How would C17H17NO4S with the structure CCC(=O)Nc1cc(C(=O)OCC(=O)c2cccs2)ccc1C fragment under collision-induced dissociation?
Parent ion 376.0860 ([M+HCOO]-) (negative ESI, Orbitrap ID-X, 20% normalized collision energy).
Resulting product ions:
330.079[100.0%]
302.084[55.9%]
44.998[7.0%]
